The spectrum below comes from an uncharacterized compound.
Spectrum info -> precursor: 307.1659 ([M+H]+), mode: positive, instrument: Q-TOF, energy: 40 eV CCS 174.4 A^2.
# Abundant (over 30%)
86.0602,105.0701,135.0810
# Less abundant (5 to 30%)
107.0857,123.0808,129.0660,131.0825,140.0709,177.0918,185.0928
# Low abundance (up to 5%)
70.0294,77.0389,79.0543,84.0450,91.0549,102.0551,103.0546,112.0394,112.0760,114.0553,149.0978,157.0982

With [M+H]+ as the ion type, we get M = 307.1659 - 1.0073 = 306.1586.
Mass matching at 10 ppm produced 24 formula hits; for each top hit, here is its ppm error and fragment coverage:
C9H22N8O2S -0.1 ppm, 99%
C16H22N2O4 +2.2 ppm, 100%
C10H23N6O3P +5.5 ppm, 99%
C9H19FN8O3 +7.2 ppm, 99%
Rather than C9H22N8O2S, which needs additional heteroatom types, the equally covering C16H22N2O4 is selected (+2.2 ppm, RDBE 7).
Given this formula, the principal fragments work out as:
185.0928 C8H13N2O3+, loss of C8H10O
177.0918 C11H13O2+, loss of C5H10N2O2
135.0810 C9H11O+, loss of C7H12N2O3
131.0825 C5H11N2O2+, loss of C11H12O2
129.0660 C5H9N2O2+, loss of C11H14O2
105.0701 C8H9+, loss of C8H14N2O4
86.0602 C4H8NO+, loss of C12H15NO3
These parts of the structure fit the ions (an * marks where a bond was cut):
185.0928 *CCC(=O)N1CCOC(C(N)=O)C1
177.0918 *C(=O)CCOc1cccc(C)c1C
135.0810 *COc1cccc(C)c1C
131.0825 *N1CCOC(C(N)=O)C1
The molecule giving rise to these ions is O(CCC(=O)N1CCOC(C(N)=O)C1)c1cccc(C)c1C (C16H22N2O4).
